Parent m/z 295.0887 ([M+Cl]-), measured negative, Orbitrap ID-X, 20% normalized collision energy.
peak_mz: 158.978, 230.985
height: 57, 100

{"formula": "C11H20N2O3S", "precursor_ion": "C11H20ClN2O3S-", "groups": "sulfone; urea; piperidine", "smiles": "CS(=O)(=O)CC1CCCN(C(=O)NC2CC2)C1"}
